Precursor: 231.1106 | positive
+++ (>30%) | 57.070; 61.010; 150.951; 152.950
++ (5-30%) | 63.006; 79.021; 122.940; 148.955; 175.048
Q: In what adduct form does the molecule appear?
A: [M+Na]+
Q: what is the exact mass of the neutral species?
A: 208.1212
Q: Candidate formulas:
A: C11H16N2O2 (+1.0 ppm), C8H17FN2O3 (-4.5 ppm)
Q: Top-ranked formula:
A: C11H16N2O2
Q: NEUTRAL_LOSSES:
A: C4H8 (butene) to 175.048
Q: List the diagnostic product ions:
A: 57.070 = butyl cation
Q: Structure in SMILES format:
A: CC(C)(C)n1nc(C(=O)O)cc1C1CC1
Q: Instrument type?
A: Orbitrap ID-X
Q: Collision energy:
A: 30% (normalized)
